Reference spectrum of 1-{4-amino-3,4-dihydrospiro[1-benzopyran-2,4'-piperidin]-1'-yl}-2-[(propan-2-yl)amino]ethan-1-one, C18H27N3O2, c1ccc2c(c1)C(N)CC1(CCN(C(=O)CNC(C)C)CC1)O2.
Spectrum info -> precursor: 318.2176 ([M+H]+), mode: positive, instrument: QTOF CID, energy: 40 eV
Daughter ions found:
202.1234 -> I=780 = C13H16NO+
185.0966 -> I=922 = C13H13O+
173.0965 -> I=999 = C12H13O+
157.0659 -> I=204 = C11H9O+
145.0647 -> I=148 = C10H9O+
107.0498 -> I=632 = C7H7O+
72.0811 -> I=827 = C4H10N+
